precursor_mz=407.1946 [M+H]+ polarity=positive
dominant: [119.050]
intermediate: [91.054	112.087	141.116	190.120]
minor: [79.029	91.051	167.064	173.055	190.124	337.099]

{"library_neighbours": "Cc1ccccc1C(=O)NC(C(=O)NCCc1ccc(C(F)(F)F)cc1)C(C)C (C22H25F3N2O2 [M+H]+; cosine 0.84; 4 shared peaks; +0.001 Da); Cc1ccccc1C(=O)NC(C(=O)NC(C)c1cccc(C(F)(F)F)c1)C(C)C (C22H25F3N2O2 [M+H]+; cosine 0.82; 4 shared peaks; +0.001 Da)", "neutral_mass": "406.1868", "formula": "C22H25F3N2O2", "diagnostic_ions": "91.054 = benzyl/tropylium", "rdbe": "10", "smiles": "Cc1ccccc1C(=O)NC(C(=O)NC(C)c1ccc(C(F)(F)F)cc1)C(C)C", "instrument": "Bruker timsTOF Pro 2", "collision_energy": "40 eV", "ccs": "205.4"}
